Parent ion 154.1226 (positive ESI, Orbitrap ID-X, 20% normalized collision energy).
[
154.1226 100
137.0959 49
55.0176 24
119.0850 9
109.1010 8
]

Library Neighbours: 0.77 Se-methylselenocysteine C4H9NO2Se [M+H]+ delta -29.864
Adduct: [M+H-H2O]+
Neutral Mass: 171.1259
Candidate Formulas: C9H17NO2 (-0.2 ppm)
Formula: C9H17NO2
Rdbe: 2
Name: gabapentin
Smiles: C(N)C1(CC(=O)O)CCCCC1
